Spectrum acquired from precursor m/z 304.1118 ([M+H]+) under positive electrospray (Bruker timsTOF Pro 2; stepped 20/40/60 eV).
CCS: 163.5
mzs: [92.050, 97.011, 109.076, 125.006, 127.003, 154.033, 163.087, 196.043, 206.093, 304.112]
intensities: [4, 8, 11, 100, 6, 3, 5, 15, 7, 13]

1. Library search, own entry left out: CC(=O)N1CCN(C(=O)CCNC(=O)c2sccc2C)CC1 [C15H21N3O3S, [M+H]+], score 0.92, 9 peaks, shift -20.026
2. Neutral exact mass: 303.1041
3. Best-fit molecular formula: C15H17N3O2S
4. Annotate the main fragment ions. 206.093 C10H12N3O2+, 196.043 C9H10NO2S+, 163.087 C9H11N2O+, 154.033 C7H8NOS+, 125.006 C6H5OS+, 109.076 C6H9N2+, 97.011 C5H5S+, 92.050 C6H6N+
5. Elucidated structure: Cc1ccsc1C(=O)NCCC(=O)NCc1cccnc1
